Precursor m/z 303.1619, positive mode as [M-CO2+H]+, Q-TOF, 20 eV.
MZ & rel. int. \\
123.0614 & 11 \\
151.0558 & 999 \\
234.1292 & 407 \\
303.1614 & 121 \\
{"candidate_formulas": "C17H19FN4O3 (+1.0 ppm), C14H28F2O3S2 (-1.0 ppm), C9H26N6O4S2 (-3.6 ppm), C14H29Cl2FN2S (+9.2 ppm), C15H26F4S2 (+9.4 ppm); 70 CHNOPSFCl formulas within 10 ppm", "formula": "C17H19FN4O3", "precursor_ion": "C16H20FN4O+", "rdbe": "10", "groups": "carboxylic acid, amide, benzene ring, piperidine, aryl fluoride", "smiles": "Cc1cc(C(=O)N2CCC(n3cc(C(=O)O)nn3)CC2)cc(C)c1F"}
